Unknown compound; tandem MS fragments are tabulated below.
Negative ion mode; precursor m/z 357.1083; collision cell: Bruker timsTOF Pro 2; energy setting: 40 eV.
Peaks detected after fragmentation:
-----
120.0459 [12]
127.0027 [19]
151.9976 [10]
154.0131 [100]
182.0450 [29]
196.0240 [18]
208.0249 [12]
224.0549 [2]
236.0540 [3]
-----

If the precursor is [M-H]-, then M = 357.1083 + 1.0073 = 358.1156 Da.
Formula: C19H19FN2O2S, +1.3 ppm, RDBE 11 (one of 101 candidates at 10 ppm).
Annotated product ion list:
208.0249 C10H7FNOS-, loss of C9H11NO
196.0240 C9H7FNOS-, loss of C10H11NO
182.0450 C9H9FNS-, loss of C10H9NO2
154.0131 C7H5FNS-, loss of C12H13NO2
127.0027 C6H4FS-, loss of C13H14N2O2
The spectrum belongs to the C19H19FN2O2S compound O=C(CCNC(=O)c1ccccc1)NC1CCSc2c(F)cccc21.
